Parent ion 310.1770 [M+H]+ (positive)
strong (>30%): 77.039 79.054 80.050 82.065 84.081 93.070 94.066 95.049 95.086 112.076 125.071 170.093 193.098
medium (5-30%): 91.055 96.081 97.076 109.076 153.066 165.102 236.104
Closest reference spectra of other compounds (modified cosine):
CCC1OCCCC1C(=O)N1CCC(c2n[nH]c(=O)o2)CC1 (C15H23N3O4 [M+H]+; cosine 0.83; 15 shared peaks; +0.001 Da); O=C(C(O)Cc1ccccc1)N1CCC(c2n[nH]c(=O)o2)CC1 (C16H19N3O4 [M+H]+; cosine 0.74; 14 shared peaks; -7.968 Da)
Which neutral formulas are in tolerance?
C15H23N3O4 (+2.8 ppm), C14H28ClNO4 (-3.1 ppm), C13H20FN7O (-5.2 ppm), C10H24ClN7O2 (+5.6 ppm); 20 CHNOPSFCl formulas within 10 ppm
Molecular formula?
C15H23N3O4
Composition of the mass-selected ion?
C15H24N3O4+
Q: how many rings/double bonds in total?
6
Which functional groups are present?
amide; piperidine
Please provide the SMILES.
O=c1[nH]nc(C2CCN(C(=O)C3CCOC3C(C)C)CC2)o1
Exam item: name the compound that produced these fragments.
5-{1-[2-(propan-2-yl)oxolane-3-carbonyl]piperidin-4-yl}-2,3-dihydro-1,3,4-oxadiazol-2-one
MS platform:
Bruker timsTOF Pro 2
Which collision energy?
60 eV
Collision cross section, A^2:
174.1
